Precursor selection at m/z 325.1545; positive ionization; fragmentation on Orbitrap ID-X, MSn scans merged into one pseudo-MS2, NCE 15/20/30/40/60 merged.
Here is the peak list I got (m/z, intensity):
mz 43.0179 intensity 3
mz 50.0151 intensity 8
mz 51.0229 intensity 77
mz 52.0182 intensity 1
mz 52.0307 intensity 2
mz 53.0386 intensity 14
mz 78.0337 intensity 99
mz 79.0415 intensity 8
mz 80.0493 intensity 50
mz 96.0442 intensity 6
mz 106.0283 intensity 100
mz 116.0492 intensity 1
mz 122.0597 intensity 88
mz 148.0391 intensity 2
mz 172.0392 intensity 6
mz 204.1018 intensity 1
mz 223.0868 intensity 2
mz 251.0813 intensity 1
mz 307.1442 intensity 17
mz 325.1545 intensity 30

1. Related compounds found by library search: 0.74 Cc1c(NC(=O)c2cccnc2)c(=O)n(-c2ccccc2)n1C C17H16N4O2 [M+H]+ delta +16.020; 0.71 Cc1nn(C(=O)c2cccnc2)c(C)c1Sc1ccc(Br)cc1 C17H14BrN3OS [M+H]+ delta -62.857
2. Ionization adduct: [M+H]+
3. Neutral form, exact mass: 324.1474
4. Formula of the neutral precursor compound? C19H20N2O3
5. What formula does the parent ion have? C19H21N2O3+
6. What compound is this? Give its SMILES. CCCCN1C(=O)C(O)(CC(=O)c2cccnc2)c2ccccc21
7. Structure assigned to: 1-butyl-3-hydroxy-3-[2-oxo-2-(pyridin-3-yl)ethyl]-1,3-dihydro-2H-indol-2-one
